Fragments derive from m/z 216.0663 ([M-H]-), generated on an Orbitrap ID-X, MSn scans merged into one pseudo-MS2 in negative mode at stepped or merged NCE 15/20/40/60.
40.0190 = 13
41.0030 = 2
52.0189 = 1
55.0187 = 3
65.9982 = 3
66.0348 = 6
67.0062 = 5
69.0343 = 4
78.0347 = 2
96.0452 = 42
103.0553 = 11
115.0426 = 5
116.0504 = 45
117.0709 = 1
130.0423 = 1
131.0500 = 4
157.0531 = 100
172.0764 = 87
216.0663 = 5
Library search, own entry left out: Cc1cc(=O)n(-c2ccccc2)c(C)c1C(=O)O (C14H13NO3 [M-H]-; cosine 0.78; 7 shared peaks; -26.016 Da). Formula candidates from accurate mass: C10H13F2NS (-0.5 ppm), C12H11NO3 (-1.5 ppm), C7H12ClN5O (+2.5 ppm), C6H12N5O2P (+3.3 ppm), C7H11F4NO2 (+4.5 ppm). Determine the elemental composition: C12H11NO3. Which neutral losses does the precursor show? CO2 (carbon dioxide) to 172.0764. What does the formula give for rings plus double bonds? 8. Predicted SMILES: c1ccccc1-c1noc(CC)c1C(=O)O.
